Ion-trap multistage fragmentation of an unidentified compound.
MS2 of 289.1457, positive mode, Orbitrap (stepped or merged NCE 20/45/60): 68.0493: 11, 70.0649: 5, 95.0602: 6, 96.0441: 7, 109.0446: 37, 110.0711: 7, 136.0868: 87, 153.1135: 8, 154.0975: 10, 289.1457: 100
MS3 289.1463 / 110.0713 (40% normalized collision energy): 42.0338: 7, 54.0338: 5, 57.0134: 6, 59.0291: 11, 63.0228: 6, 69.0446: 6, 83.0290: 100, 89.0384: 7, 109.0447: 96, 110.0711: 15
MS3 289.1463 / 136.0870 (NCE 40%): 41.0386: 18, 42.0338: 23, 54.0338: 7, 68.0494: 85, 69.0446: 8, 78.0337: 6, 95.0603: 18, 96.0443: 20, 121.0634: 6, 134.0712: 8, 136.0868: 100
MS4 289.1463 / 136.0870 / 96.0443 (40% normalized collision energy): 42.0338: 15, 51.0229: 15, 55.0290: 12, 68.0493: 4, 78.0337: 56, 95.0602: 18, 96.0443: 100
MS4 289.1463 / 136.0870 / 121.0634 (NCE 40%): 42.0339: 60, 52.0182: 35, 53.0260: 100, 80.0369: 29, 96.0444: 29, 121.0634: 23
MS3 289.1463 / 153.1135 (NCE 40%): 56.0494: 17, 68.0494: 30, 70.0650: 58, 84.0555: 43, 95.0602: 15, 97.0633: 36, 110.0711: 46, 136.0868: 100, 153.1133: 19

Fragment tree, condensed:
C15H18FN4O+, minus C10H10FNO gives C5H8N3+
C15H18FN4O+, minus C8H8FNO gives C7H10N3+, minus CH3 gives C6H7N3+
C15H18FN4O+, minus C8H5FO gives C7H13N4+
Q: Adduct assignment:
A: [M+H]+
Q: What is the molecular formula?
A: C15H17FN4O
Q: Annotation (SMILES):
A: C(C(=O)NC1CCc2nc(C)nn2C1)c1ccc(F)cc1
